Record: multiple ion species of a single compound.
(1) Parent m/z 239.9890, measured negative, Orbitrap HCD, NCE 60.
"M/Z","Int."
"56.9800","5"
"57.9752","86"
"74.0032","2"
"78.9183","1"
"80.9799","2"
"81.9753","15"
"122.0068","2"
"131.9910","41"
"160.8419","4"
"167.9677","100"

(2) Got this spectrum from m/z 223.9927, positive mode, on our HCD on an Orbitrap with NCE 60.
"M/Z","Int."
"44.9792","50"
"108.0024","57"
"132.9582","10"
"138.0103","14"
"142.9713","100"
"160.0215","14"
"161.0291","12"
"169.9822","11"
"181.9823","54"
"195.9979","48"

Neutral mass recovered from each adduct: 240.9963 from 239.9890 as [M-H]-; 240.9960 from 223.9927 as [M+H-H2O]+.
Q: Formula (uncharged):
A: C10H8ClNO2S
Q: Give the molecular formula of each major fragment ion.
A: from the [M+H-H2O]+ precursor, 195.9979 C9H7ClNS+; 181.9823 C8H5ClNS+; 169.9822 C7H5ClNS+; 161.0291 C9H7NS+; 160.0215 C9H6NS+
Q: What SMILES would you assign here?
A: O=C(O)CCc1nc2cc(Cl)ccc2s1
